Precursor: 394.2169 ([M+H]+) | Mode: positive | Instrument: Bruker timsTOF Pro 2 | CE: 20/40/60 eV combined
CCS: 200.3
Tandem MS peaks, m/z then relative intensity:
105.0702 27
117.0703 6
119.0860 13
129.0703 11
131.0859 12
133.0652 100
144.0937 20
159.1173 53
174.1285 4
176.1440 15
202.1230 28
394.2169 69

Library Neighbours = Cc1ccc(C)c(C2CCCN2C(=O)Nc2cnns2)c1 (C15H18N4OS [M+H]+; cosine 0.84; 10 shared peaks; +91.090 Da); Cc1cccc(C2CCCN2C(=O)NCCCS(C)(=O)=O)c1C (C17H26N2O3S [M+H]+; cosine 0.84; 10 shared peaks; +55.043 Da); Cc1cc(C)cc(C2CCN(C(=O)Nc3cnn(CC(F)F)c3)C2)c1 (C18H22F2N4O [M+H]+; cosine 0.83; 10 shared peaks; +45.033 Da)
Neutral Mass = 393.2086
Formula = C20H31N3O3S
Smiles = Cc1ccc(C2CCN(C(=O)NCC3CCN(S(C)(=O)=O)CC3)C2)c(C)c1
Name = 3-(2,4-dimethylphenyl)-N-[(1-methanesulfonylpiperidin-4-yl)methyl]pyrrolidine-1-carboxamide
